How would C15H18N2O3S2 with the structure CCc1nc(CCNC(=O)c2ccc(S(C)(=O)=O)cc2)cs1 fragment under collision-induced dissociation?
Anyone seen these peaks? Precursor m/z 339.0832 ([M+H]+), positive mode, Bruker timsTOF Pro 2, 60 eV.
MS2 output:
| mz | height |
| :--- | :--- |
| 85.0109 | 50 |
| 92.0259 | 16 |
| 93.0338 | 52 |
| 104.0258 | 11 |
| 121.0289 | 100 |
| 125.0300 | 17 |
| 140.0533 | 19 |
| 183.0135 | 12 |
